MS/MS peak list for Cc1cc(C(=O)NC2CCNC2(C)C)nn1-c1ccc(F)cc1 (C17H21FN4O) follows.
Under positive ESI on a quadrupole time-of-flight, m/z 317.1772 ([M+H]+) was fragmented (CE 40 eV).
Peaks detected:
(98.0971 41) (C6H12N+), (160.0436 21) (C9H5FN2+), (202.0782 85) (C11H9FN3+), (203.0622 1000) (C11H8FN2O+), (300.1523 27) (C17H19FN3O+)
